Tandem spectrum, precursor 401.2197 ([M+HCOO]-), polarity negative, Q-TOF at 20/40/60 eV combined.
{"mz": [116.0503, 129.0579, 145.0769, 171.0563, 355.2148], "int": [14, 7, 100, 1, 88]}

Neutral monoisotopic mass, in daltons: 356.2212
Which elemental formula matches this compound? C20H28N4O2
Main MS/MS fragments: 355.2148 C20H27N4O2-; 145.0769 C9H9N2-; 116.0503 C8H6N-
Which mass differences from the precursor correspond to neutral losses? CH2O2 (formic acid from the adduct) to 355.2148
Q: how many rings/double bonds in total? 9
Translate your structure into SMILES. O=C(NCc1cc2ccccc2[nH]1)NC1CCN(C2CCCC2O)CC1
